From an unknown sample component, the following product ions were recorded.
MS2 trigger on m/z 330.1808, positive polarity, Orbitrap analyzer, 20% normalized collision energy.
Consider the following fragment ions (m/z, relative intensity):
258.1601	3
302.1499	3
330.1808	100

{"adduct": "[M+H]+", "neutral_losses": "C2H4 (ethylene) to 302.1499", "formula": "C18H23N3O3", "smiles": "CCCCNc1cc(=O)n(-c2ccccc2C)nc1C(=O)OCC"}
